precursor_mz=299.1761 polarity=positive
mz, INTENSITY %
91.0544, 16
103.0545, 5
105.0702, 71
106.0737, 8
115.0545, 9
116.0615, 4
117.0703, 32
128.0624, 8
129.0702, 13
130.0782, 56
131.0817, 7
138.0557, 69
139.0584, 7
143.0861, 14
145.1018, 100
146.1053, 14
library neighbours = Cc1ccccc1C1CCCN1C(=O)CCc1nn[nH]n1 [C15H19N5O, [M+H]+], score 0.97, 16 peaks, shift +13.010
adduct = [M+H]+
formula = C18H22N2O2
precursor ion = C18H23N2O2+
fragments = 145.1018 C11H13+; 143.0861 C11H11+; 138.0557 C7H8NO2+; 130.0782 C10H10+; 129.0702 C10H9+; 117.0703 C9H9+; 105.0702 C8H9+; 91.0544 C7H7+
diagnostic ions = 91.0544 = benzyl/tropylium
groups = amide, benzene ring, pyrrolidine
smiles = Cc1cccc(C2CCCN2C(=O)c2cc(C(C)C)on2)c1
name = 3-[2-(3-methylphenyl)pyrrolidine-1-carbonyl]-5-(propan-2-yl)-1,2-oxazole
instrument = Bruker timsTOF Pro 2
collision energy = 40 eV
ccs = 169.0
